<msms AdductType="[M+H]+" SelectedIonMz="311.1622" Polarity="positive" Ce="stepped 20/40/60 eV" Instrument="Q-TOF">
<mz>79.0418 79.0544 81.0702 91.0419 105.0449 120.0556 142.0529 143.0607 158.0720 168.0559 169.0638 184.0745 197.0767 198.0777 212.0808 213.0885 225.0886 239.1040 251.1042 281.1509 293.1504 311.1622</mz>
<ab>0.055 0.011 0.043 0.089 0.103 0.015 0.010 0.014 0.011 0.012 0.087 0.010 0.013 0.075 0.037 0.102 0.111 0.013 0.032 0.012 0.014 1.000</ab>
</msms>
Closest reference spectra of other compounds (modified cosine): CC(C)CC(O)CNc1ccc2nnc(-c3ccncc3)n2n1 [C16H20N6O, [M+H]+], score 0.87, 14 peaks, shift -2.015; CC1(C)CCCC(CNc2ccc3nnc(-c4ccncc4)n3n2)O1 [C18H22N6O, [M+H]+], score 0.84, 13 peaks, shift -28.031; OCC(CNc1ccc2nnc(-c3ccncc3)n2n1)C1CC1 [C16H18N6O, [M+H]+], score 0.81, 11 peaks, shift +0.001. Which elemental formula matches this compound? C16H18N6O. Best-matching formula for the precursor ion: C16H19N6O+. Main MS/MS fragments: 225.0886 C11H9N6+; 213.0885 C10H9N6+; 198.0777 C10H8N5+; 81.0702 C6H9+; 79.0418 C5H5N+. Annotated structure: CC1COC(CNc2ccc3nnc(-c4ccncc4)n3n2)C1.
